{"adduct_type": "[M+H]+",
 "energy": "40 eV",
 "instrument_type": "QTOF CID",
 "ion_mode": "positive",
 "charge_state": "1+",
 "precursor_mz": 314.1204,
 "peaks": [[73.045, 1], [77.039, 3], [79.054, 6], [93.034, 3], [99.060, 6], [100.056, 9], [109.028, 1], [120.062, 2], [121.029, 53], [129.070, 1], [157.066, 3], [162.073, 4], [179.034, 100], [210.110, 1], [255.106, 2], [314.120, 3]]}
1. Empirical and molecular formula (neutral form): C15H17F2NO4
2. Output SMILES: O=C(O)COc1ccc(C(=O)N2CCC(C(F)F)CC2)cc1
